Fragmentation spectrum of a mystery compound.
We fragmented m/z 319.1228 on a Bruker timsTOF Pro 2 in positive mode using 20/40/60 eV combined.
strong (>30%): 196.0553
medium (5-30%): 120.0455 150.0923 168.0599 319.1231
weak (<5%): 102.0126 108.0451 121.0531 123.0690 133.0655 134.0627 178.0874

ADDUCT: [M+H]+
FORMULA: C15H18N4O2S
GROUPS: amide; methoxy; thioether; benzene ring
SMILES: O=C(Nc1ccccc1OC)C(C)Sc1nncn1C1CC1
